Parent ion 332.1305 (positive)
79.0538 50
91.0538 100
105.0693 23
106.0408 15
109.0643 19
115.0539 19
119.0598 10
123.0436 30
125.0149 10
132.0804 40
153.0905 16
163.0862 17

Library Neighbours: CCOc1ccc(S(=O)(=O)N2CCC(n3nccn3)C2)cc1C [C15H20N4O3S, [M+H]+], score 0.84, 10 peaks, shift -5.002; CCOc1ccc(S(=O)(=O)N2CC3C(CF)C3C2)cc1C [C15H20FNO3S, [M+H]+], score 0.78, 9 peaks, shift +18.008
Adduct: [M+H]+
Formula: C18H21NO3S
Fragments: 132.0804 C9H10N+, 115.0539 C9H7+, 105.0693 C8H9+, 91.0538 C7H7+, 79.0538 C6H7+
Diagnostic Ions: 91.0538 = benzyl/tropylium
Smiles: c1(OCC)ccc(S(=O)(=O)N2CCc3ccccc3C2)cc1C
Instrument: Orbitrap ID-X
Collision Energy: NCE 60%
